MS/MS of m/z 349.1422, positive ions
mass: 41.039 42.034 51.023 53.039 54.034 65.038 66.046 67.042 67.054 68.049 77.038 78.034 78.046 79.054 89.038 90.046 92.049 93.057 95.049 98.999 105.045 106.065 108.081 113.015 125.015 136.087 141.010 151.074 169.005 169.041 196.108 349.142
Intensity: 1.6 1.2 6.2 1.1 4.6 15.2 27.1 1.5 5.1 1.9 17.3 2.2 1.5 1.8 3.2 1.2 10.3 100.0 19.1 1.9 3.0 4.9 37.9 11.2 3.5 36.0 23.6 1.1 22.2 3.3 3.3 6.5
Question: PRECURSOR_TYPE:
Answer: [M+H]+
Question: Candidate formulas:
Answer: C17H29ClOS2 (+0.3 ppm), C23H21FS (+0.4 ppm), C12H26F2N2O3S2 (-1.1 ppm), C17H21ClN4O2 (-1.1 ppm), C13H19F3N6S (+1.5 ppm); 42 CHNOPSFCl formulas within 5 ppm
Question: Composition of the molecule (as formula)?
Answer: C17H21ClN4O2
Question: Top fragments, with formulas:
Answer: 141.010 C7H6ClO+, 136.087 C7H10N3+, 93.057 C6H7N+
Question: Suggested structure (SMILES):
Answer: CCOc1c(Cl)cccc1CC(=O)NC1CCc2nnn(C)c2C1
Question: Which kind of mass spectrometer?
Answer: Orbitrap ID-X, MSn scans merged into one pseudo-MS2
Question: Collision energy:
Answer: stepped or merged NCE 20/40/45/60
